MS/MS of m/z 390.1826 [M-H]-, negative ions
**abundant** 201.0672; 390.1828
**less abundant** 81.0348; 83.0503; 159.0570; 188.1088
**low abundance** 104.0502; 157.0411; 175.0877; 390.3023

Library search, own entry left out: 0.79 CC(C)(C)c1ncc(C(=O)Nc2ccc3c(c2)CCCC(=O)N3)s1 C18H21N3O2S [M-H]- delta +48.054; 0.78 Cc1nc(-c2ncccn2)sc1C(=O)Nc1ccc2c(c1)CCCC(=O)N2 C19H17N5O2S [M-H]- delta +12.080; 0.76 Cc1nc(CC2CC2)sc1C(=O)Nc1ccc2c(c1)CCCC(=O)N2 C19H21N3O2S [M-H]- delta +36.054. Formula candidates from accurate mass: C23H25N3O3 (+0.7 ppm), C16H31ClN5O2P (-1.3 ppm), C13H26ClF4N7 (+6.2 ppm), C13H29N9OS2 (-9.6 ppm), C18H31ClFN3OS (+9.8 ppm); 80 CHNOPSFCl formulas within 10 ppm. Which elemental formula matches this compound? C23H25N3O3. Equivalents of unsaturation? 13. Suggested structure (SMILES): O=C1CCCc2cc(NC(=O)C(c3ccccc3)N3CCCCC3=O)ccc2N1. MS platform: Bruker timsTOF Pro 2. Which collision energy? stepped 20/40/60 eV. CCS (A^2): 205.9.
